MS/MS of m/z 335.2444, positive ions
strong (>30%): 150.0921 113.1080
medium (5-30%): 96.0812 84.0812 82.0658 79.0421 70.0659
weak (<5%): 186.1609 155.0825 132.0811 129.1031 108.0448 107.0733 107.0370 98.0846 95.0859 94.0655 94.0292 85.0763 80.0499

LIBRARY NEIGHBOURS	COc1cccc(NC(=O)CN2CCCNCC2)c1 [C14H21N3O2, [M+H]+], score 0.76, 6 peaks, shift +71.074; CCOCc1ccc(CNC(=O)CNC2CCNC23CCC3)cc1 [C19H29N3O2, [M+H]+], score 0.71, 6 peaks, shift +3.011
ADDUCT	[M+H]+
NEUTRAL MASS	334.2369
CANDIDATE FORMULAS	C18H30N4O2 (+0.7 ppm), C11H30N10S (-1.3 ppm), C18H38OS2 (+2.1 ppm), C18H35FO2S (+8.8 ppm), C15H34N4O2S (-9.3 ppm); 13 CHNOPSFCl formulas within 10 ppm
FORMULA	C18H30N4O2
SMILES	CCNC(=O)CN1CCCN(C(=O)c2cc(CC(C)C)c[nH]2)CC1
NAME	N-ethyl-2-{4-[4-(2-methylpropyl)-1H-pyrrole-2-carbonyl]-1,4-diazepan-1-yl}acetamide
INSTRUMENT	Bruker timsTOF Pro 2
COLLISION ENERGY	60 eV
CCS	191.1
